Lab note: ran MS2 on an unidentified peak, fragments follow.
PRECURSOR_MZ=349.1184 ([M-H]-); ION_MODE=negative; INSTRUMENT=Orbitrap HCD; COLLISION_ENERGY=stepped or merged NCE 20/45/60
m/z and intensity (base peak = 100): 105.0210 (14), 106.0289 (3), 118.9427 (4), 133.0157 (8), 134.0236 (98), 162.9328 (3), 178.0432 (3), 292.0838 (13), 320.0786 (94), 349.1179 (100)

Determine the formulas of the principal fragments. 320.0786 C18H12N2O4-; 292.0838 C17H12N2O3-
State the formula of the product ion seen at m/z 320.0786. C18H12N2O4-
What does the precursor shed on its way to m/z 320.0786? C2H5
Formula: C20H18N2O4
Q: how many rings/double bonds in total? 13
Which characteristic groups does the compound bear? phenol; benzene ring; pyrimidine
Structure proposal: CCOc1cccc(-c2nc3c(c(=O)[nH]2)Cc2cccc(C)c2O3)c1O
